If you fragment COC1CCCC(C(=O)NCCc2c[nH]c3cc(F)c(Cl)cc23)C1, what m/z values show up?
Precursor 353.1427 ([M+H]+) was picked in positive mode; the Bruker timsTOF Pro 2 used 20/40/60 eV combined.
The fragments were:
81.070:100[C6H9+] 161.064:79[C10H8FN+] 196.033:70[C10H8ClFN+] 141.091:41[C8H13O2+] 353.143:39[C18H23ClFN2O2+] 321.117:34[C17H19ClFN2O+] 109.065:28[C7H9O+]
CCS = 179.2
